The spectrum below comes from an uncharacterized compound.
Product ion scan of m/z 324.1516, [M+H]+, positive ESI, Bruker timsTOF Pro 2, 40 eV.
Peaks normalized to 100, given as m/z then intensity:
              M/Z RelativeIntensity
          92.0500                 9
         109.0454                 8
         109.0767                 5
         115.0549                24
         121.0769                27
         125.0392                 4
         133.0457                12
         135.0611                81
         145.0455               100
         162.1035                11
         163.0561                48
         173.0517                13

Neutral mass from [M+H]+: 324.1516 - 1.0073 = 323.1443 Da.
Of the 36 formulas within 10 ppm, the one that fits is C19H18FN3O (+2.9 ppm, RDBE 12).
With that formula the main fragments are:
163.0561 C10H8FO+, loss of C9H11N3
145.0455 C10H6F+, loss of C9H13N3O
135.0611 C9H8F+, loss of C10H11N3O
133.0457 C9H6F+, loss of C10H13N3O
109.0454 C7H6F+, loss of C12H13N3O; fluorobenzyl
92.0500 C6H6N+, loss of C13H13FN2O
Fragment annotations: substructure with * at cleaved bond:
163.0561 *C(=O)C1CC1c1cccc(F)c1
135.0611 *C1CC1c1cccc(F)c1
133.0457 *C1CC1c1cccc(F)c1
109.0454 *C(*)c1cccc(F)c1
Conclusion: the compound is N#CCCN(Cc1ccccn1)C(=O)C1CC1c1cccc(F)c1, formula C19H18FN3O.
